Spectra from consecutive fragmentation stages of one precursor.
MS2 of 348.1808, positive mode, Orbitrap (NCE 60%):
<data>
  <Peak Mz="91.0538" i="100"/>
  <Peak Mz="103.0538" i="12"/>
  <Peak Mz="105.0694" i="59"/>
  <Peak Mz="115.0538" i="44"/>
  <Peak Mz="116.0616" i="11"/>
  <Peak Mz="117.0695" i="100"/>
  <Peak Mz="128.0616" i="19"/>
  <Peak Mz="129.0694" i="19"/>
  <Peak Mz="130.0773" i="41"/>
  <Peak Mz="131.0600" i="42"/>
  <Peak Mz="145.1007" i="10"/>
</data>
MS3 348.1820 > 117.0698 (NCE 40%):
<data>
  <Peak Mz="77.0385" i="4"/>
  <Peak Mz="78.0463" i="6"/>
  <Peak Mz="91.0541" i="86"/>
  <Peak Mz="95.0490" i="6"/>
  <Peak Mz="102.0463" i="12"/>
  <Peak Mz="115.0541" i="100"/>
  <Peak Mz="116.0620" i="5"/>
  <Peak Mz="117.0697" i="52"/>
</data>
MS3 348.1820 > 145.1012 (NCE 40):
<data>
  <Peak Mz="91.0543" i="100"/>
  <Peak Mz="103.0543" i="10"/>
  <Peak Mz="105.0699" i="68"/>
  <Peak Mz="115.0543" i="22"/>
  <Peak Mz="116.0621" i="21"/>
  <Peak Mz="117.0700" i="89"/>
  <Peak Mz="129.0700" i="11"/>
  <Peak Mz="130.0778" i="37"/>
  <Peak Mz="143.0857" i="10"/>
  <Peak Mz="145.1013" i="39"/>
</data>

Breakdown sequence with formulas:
C20H22N5O+ -(C11H13N5O)-> C9H9+
C20H22N5O+ -(C9H9N5O)-> C11H13+
{"adduct": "[M+H]+", "formula": "C20H21N5O", "smiles": "C1(C)(c2ccccc2)CC(NC(=O)Cc2ccc(-n3cnnn3)cc2)C1"}
